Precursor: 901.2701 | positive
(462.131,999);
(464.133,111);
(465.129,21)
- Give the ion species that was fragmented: [2M+Na]+
- Mass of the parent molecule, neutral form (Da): 439.1413
- Neutral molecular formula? C19H25N3O7S
- Instrument: Bruker timsTOF Pro 2
- Energy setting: 40 eV
- CCS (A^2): 278.4
